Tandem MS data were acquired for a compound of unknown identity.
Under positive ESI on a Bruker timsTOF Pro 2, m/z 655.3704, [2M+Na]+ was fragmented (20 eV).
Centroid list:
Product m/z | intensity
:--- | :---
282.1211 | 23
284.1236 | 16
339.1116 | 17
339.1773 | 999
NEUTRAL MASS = 316.1899
PRECURSOR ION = C34H48N8NaO4+
FORMULA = C17H24N4O2
RDBE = 8
GROUPS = amide; imide; tertiary amine; aniline nitrogen; urea; benzene ring; pyrrolidine
SMILES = CC(C(=O)NC(=O)NC1CC1)N1CCC(Nc2ccccc2)C1
